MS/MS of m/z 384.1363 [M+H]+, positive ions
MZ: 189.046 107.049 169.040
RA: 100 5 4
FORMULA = C20H18FN3O4
DIAGNOSTIC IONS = 107.049 = hydroxybenzyl
SMILES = O=C(Nc1cnc2c(F)cccc2c1)C(=O)NC(CO)Cc1ccc(O)cc1
NAME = N'-(8-fluoroquinolin-3-yl)-N-[(2R)-1-hydroxy-3-(4-hydroxyphenyl)propan-2-yl]ethanediamide
INSTRUMENT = Bruker timsTOF Pro 2
COLLISION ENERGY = 40 eV
CCS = 193.8
